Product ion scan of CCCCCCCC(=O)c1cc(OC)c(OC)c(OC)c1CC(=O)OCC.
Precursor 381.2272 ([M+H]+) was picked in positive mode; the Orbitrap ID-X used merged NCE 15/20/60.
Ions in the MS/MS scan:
55.054 14 C4H7+
57.070 6 C4H9+
136.052 5 C8H8O2+
165.055 5 C9H9O3+
166.063 29 C9H10O3+
175.076 6 C11H11O2+
181.086 6 C10H13O3+
193.050 12 C10H9O4+
195.102 6 C11H15O3+
209.081 61 C11H13O4+
307.191 100 C18H27O4+
335.185 32 C19H27O5+
